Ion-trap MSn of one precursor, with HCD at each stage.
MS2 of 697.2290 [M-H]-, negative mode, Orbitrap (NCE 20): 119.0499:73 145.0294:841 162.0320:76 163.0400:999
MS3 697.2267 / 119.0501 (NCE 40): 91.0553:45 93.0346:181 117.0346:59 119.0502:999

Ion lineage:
C39H37O12-, minus C31H30O11 gives C8H7O-
MolecularFormula:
C39H38O12
Putative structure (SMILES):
COc1cc(C(O)C(COC(=O)C=Cc2ccc(O)cc2)Oc2c(OC)cc(C=CCOC(=O)C=Cc3ccc(O)cc3)cc2OC)ccc1O
Compound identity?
Dadahol A
